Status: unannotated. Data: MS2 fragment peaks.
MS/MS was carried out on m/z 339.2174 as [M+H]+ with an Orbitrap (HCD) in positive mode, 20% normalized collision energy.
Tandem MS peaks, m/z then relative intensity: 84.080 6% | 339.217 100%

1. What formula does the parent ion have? C20H27N4O+
2. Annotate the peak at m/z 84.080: C5H10N+
3. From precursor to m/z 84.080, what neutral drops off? C15H17N3O
4. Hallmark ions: 84.080 = tetrahydropyridinium (piperidine type)
5. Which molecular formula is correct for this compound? C20H26N4O
6. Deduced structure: Cc1cc(N(C)C2CCN(C(=O)CCc3ccccc3)CC2)ncn1
